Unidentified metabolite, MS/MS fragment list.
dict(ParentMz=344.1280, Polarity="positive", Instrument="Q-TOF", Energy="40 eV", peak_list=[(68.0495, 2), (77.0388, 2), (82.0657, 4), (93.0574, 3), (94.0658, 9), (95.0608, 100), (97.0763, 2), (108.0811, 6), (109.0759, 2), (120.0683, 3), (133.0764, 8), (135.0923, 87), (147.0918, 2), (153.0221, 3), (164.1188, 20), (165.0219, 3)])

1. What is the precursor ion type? [M+H]+
2. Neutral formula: C17H18ClN5O
3. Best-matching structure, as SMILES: C1CCC(c2cnn(C)c2)N1Cc1nc(-c2cccc(Cl)c2)no1
